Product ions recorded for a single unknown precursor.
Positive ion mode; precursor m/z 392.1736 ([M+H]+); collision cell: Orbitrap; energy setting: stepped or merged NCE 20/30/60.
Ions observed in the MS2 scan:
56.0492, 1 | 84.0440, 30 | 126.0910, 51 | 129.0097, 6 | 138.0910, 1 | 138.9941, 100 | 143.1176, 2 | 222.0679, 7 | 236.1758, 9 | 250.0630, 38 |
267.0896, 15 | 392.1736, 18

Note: [M+H]+ assumed; M = 392.1736 - 1.0073 = 391.1663 Da.
formula_candidates=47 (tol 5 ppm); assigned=C20H26ClN3O3; error=+0.1 ppm; rdbe=9
Sub-formulas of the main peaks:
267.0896 C13H16ClN2O2+, loss of C7H11NO
250.0630 C13H13ClNO2+, loss of C7H14N2O
138.9941 C7H4ClO+, loss of C13H23N3O2
126.0910 C7H12NO+, loss of C13H15ClN2O2
84.0440 C4H6NO+, loss of C16H21ClN2O2
Fragment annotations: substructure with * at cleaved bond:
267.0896 *NC(=O)C1CCCN(C(=O)c2ccc(Cl)cc2)C1
250.0630 *C(=O)C1CCCN(C(=O)c2ccc(Cl)cc2)C1
138.9941 *C(=O)c1ccc(Cl)cc1
126.0910 *C1CC(=O)N(C(C)C)C1
Confirmed: CC(C)N1CC(NC(=O)C2CCCN(C(=O)c3ccc(Cl)cc3)C2)CC1=O (C20H26ClN3O3).
